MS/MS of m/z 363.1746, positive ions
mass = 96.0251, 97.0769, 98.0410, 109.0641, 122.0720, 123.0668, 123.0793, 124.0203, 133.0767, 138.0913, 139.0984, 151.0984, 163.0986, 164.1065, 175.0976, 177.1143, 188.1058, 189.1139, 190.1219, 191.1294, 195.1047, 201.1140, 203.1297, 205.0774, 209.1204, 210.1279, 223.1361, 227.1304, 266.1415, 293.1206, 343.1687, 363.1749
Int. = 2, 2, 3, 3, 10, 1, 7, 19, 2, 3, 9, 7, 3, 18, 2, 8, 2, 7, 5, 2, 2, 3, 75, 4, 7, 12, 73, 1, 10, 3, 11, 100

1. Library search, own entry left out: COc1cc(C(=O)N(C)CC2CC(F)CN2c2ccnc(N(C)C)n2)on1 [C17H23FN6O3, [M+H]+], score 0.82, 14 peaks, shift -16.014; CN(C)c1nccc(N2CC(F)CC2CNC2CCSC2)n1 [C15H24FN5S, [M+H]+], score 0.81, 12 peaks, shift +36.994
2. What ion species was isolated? [M+H]+
3. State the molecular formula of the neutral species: C17H20F2N6O
4. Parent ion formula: C17H21F2N6O+
5. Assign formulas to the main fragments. 343.1687 C17H20FN6O+; 266.1415 C12H17FN5O+; 205.0774 C11H10FN2O+; 189.1139 C10H13N4+; 124.0203 C6H3FNO+
6. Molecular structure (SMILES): CN(C)c1nccc(N2CC(F)CC2CNC(=O)c2ccncc2F)n1
7. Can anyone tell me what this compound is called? N-{[(2S,4S)-1-[2-(dimethylamino)pyrimidin-4-yl]-4-fluoropyrrolidin-2-yl]methyl}-3-fluoropyridine-4-carboxamide
8. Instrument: Bruker timsTOF Pro 2
9. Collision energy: 40 eV
10. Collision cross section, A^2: 181.0
